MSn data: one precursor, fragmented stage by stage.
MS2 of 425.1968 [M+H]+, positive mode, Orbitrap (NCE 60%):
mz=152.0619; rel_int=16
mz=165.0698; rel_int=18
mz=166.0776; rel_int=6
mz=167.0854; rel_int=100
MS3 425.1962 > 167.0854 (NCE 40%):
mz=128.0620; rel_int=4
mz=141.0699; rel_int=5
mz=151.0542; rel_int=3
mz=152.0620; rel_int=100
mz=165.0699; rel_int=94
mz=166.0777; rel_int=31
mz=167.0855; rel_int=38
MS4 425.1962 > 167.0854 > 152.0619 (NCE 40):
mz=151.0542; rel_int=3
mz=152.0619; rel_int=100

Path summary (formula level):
C26H25N4O2+ -(C13H14N4O2)-> C13H11+ -(CH3)-> C12H8+
- Which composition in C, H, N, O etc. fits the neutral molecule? C26H24N4O2
- Identify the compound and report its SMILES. O=C(c1n[nH]c(=O)c2ccccc12)N1CCN(C(c2ccccc2)c2ccccc2)CC1
- Identify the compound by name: 4-{[4-(diphenylmethyl)piperazin-1-yl]carbonyl}phthalazin-1(2H)-one
